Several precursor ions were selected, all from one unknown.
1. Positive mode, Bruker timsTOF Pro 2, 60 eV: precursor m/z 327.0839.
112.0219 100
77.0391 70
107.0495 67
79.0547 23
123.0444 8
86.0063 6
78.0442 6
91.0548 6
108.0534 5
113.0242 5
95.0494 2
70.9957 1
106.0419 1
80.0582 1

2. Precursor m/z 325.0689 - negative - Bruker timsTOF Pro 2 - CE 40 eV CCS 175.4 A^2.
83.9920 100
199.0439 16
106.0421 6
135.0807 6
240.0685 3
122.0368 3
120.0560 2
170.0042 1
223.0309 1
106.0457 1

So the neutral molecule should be 326.0766 from 327.0839 as [M+H]+; 326.0762 from 325.0689 as [M-H]-.
Anyone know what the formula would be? C14H18N2O3S2. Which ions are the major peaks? from the [M+H]+ precursor, 112.0219 C5H6NS+; 107.0495 C7H7O+; 86.0063 C3H4NS+; 79.0547 C6H7+; 77.0391 C6H5+. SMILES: CCOc1ccc(S(=O)(=O)NC(C)c2nccs2)c(C)c1.
